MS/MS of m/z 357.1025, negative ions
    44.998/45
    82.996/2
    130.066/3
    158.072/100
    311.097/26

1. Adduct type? [M+HCOO]-
2. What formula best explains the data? C16H16N4OS
3. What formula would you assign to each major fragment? 311.097 C16H15N4OS-; 158.072 C9H8N3-
4. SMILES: s1ccc(C(=O)NCCn2nc(-c3cccnc3)cc2C)c1
5. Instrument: Orbitrap ID-X, MSn scans merged into one pseudo-MS2
6. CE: stepped or merged NCE 15/20/40/60
